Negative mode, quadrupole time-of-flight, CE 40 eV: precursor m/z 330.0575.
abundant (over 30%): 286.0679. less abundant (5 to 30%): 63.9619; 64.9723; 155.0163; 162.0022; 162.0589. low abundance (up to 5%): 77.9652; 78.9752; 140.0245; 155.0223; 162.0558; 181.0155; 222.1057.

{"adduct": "[M-H]-", "formula": "C14H18ClNO4S", "smiles": "Cc1ccc(Cl)c(S(=O)(=O)N2CCCCC2CC(=O)O)c1", "name": "2-[1-(2-chloro-5-methylbenzenesulfonyl)piperidin-2-yl]acetic acid"}
